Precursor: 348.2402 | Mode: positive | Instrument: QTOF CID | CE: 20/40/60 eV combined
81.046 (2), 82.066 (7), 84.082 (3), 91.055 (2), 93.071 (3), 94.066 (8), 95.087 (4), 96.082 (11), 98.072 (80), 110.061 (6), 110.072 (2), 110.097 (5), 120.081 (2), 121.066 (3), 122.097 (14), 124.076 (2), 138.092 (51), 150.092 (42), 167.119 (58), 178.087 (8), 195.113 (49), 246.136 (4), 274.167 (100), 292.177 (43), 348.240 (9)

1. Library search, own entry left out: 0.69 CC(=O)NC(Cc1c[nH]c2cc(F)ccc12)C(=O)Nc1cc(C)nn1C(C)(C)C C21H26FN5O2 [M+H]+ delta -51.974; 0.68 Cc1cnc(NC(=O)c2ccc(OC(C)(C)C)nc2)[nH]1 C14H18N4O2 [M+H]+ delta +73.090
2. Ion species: [M+H]+
3. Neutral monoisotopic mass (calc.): 347.2321
4. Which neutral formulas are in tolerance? C18H29N5O2 (+2.3 ppm), C16H34N3O3P (-2.5 ppm), C18H37NOS2 (+3.6 ppm), C13H30ClN9 (+4.8 ppm), C15H33N5O2S (-7.4 ppm); 13 CHNOPSFCl formulas within 10 ppm
5. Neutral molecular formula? C18H29N5O2
6. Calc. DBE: 7
7. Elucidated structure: Cc1cc(NC(=O)CNC2CCC(=O)NC23CCC3)n(C(C)(C)C)n1
